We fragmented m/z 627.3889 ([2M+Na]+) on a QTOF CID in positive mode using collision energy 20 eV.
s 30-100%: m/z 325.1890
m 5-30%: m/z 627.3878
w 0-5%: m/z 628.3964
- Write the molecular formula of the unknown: C18H26N2O2
- How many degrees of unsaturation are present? 7
